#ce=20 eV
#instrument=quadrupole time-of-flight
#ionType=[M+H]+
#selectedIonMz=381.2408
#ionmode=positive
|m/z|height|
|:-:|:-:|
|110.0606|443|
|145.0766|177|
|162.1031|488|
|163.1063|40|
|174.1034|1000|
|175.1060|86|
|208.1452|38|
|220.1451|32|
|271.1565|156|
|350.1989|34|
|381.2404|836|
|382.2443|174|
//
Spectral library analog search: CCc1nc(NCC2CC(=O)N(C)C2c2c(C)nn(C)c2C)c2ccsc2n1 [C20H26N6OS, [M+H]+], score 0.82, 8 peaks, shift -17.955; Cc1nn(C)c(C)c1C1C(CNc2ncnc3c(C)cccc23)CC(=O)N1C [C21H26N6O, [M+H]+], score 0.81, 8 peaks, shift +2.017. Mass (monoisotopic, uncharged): 380.2325. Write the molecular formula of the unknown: C21H28N6O. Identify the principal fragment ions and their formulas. 271.1565 C15H19N4O+, 174.1034 C10H12N3+, 162.1031 C9H12N3+, 145.0766 C9H9N2+, 110.0606 C6H8NO+. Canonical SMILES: Cc1nn(C)c(C)c1C1C(CNCc2nc3ccccc3n2C)CC(=O)N1C.
